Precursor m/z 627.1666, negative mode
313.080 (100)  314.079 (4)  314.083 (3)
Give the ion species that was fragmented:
[2M-H]-
Based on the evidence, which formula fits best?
C12H18N4O2S2
MS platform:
Bruker timsTOF Pro 2
Which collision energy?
20 eV
CCS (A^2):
233.7
